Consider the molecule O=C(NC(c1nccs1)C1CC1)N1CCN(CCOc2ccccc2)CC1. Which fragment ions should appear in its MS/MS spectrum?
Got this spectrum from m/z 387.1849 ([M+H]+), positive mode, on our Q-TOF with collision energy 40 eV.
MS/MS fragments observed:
strong (>30%): 138.038 207.150
medium (5-30%): 113.107 123.014 136.022
weak (<5%): 84.068 84.081 121.066 164.107 181.043 233.129
Collision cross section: 196.5
